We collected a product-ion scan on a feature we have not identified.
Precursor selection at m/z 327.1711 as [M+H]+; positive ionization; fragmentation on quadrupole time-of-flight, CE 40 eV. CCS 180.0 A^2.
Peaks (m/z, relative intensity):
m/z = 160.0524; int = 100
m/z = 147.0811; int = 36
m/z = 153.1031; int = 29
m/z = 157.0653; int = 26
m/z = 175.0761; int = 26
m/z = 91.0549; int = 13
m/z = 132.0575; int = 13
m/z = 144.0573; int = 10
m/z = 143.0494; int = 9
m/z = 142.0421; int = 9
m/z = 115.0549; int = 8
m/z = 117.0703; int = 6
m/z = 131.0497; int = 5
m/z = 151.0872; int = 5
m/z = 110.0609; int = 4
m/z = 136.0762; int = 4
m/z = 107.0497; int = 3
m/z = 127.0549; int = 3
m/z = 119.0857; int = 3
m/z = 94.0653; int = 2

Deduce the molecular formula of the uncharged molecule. C19H22N2O3
Name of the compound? rac-1-[(1R,2R)-2-(4-methoxyphenyl)cyclopropanecarbonyl]-4-(1,3-oxazol-2-yl)piperidine
Q: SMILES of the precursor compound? COc1ccc(C2CC2C(=O)N2CCC(c3ncco3)CC2)cc1
